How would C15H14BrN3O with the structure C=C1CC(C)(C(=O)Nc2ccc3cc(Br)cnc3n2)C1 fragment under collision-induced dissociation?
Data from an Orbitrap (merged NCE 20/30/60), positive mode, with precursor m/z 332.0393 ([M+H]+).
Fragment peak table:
41.0386 (4) C3H5+ | 53.0385 (16) C4H5+ | 65.0385 (3) C5H5+ | 66.0462 (2) C5H6+ | 79.0541 (74) C6H7+ | 81.0697 (100) C6H9+ |
95.0490 (4) C6H7O+ | 108.0807 (5) C7H10N+ | 109.0647 (25) C7H9O+ | 206.9554 (8) C8H4BrN2+ | 223.9820 (20) C8H7BrN3+ | 224.9661 (13) |
249.9611 (43) C9H5BrN3O+ | 259.9817 (2) C11H7BrN3+ | 287.0181 (5) | 292.0084 (2) C12H11BrN3O+ | 304.0447 (7) C14H15BrN3+ | 332.0392 (45) C15H15BrN3O+
